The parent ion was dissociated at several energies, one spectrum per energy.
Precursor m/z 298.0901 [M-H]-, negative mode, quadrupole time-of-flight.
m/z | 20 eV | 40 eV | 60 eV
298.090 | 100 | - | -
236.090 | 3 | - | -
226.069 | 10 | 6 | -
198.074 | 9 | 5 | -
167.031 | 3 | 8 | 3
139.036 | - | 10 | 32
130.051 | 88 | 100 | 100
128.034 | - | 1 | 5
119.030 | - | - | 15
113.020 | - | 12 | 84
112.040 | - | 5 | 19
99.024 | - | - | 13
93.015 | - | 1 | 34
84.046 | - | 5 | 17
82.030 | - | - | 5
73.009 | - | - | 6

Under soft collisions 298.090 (C14H14F2NO4-) leads; under hard collisions 130.051 (C5H8NO3-) leads.
1. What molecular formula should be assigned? C14H15F2NO4
2. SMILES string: O=C(O)C1CC(O)CN1C(=O)CCc1ccc(F)c(F)c1
